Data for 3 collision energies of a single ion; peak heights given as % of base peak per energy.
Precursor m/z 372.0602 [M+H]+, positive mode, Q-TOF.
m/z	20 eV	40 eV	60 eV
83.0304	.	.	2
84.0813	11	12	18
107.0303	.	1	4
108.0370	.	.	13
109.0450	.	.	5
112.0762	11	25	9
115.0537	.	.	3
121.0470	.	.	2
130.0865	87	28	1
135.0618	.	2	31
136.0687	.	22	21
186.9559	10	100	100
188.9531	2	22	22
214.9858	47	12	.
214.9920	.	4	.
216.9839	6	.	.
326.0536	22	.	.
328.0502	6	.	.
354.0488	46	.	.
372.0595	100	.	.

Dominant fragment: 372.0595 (C16H20BrFNO3+) at low energy, 186.9559 (C7H5BrF+) at high energy.
What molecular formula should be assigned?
C16H19BrFNO3
Compound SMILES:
CC(Cc1ccc(F)c(Br)c1)C(=O)N1CCCC(C(=O)O)C1
